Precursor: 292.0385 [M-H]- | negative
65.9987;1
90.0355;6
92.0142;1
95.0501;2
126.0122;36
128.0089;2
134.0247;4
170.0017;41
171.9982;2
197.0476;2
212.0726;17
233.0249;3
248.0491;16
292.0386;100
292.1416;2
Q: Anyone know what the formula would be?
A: C14H12ClNO4
Q: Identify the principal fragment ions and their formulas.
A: 248.0491 C13H11ClNO2-, 233.0249 C12H8ClNO2-, 212.0726 C13H10NO2-, 170.0017 C7H5ClNO2-, 134.0247 C7H4NO2-, 126.0122 C6H5ClN-, 90.0355 C6H4N-
Q: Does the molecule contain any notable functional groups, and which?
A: carboxylic acid; amide; benzene ring; furan; aryl chloride
Q: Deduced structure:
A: Cc1cc(C(=O)Nc2ccc(C(=O)O)c(Cl)c2)c(C)o1
Q: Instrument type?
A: Bruker timsTOF Pro 2
Q: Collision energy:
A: 20/40/60 eV combined
Q: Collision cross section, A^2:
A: 167.5
